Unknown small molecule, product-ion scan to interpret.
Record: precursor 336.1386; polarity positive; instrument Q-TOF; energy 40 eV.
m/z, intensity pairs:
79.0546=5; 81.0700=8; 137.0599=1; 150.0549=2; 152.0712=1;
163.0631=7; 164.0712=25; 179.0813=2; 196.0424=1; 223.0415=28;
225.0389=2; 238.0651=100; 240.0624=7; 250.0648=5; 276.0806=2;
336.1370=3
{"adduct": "[M+H]+", "formula": "C16H21N3O3S", "smiles": "COc1ccc(-c2nnc(SCC3CCCCO3)[nH]2)c(OC)c1"}
